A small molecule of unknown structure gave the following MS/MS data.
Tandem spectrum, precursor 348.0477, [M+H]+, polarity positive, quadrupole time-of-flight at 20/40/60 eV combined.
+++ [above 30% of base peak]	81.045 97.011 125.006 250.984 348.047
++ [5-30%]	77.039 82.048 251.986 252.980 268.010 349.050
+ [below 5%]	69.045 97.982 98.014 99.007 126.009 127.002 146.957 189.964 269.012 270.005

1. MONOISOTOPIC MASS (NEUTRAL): 347.0398
2. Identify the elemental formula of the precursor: C15H14N3O3S2+
3. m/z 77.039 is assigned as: C6H5+
4. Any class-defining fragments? 77.039 = phenyl
5. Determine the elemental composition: C15H13N3O3S2
6. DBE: 11
7. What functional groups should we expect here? amide, sulfone, benzene ring, thiophene, imidazole
8. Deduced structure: O=C(NCc1ncc[nH]1)c1ccc(S(=O)(=O)c2ccccc2)s1
